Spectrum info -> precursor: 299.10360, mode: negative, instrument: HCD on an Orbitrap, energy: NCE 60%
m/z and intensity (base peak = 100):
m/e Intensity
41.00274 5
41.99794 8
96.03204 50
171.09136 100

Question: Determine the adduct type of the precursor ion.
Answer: [M-H]-
Question: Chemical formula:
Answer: C16H16N2O4
Question: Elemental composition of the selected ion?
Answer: C16H15N2O4-
Question: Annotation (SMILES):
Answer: c1ccc(C)cc1C(=O)NN=C(C)c1c(O)cc(C)oc1=O
